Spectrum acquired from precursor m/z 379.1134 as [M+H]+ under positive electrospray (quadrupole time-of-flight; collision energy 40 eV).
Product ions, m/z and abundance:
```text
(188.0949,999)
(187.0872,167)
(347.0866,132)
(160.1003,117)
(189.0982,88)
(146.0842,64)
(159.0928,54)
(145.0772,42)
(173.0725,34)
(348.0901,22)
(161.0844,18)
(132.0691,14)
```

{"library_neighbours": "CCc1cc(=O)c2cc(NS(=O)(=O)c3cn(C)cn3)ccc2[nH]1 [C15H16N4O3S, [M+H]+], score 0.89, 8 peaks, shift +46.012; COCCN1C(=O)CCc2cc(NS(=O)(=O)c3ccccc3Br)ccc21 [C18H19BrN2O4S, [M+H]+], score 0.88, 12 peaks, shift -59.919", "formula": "C18H19FN2O4S", "precursor_ion": "C18H20FN2O4S+", "rdbe": "10", "groups": "lactam; methoxy; aniline nitrogen; sulfonamide; benzene ring; aryl fluoride", "smiles": "COCCN1C(=O)CCc2cc(NS(=O)(=O)c3ccccc3F)ccc21"}
